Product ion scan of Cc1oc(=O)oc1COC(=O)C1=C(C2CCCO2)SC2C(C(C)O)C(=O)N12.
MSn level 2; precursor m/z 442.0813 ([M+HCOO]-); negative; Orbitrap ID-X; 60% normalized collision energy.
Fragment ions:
|| mass || I(rel) || annotation ||
|| 44.9976 || 999 || CHO2- ||
|| 85.0286 || 57 || C4H5O2- ||
|| 124.9930 || 104 || C5H3NOS- ||
|| 126.0009 || 169 || C5H4NOS- ||
|| 152.0163 || 702 || C7H6NOS- ||
|| 153.9955 || 126 ||  ||
|| 166.0319 || 278 || C8H8NOS- ||
|| 196.0422 || 79 || C9H10NO2S- ||
